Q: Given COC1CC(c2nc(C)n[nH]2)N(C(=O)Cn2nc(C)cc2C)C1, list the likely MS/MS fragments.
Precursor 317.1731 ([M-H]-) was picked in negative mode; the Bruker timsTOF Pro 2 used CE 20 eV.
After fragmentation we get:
m/z, intensité [%], attribution
149.0829, 13, C7H9N4-
152.0827, 5, C7H10N3O-
181.1093, 100, C8H13N4O-
285.1464, 16, C14H17N6O-
317.1723, 62, C15H21N6O2-
Ion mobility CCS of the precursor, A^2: 202.0
